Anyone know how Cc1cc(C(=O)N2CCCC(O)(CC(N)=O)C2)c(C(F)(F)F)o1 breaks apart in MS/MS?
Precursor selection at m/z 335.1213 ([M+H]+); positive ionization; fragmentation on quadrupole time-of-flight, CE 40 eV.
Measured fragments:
strong (>30%): 177.0164 [C7H4F3O2+]
medium (5-30%): 149.0212 [C6H4F3O+] 260.0718
weak (<5%): 232.0768 121.0263 [C5H4F3+] 101.0200 [C5H3F2+] 257.0905 [C12H12F3N2O+] 124.0762 [C7H10NO+]
Collision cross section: 167.9
